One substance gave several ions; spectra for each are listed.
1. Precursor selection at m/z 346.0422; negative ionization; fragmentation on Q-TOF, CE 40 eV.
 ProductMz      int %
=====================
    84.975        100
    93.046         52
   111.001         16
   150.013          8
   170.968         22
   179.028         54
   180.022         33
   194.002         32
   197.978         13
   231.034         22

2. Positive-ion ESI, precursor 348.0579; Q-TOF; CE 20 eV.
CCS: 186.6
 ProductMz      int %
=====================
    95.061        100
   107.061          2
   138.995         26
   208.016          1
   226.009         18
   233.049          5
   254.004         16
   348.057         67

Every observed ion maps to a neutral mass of 347.0495 from 346.0422 as [M-H]-; 347.0506 from 348.0579 as [M+H]+.
formula	C16H14ClN3O2S
fragments	from the [M+H]+ precursor, 254.004 C11H9ClNO2S+; 226.009 C10H9ClNOS+; 138.995 C7H4ClO+; 95.061 C5H7N2+
smiles	O=C(Nc1ccncc1)C1CSCN1C(=O)c1ccc(Cl)cc1
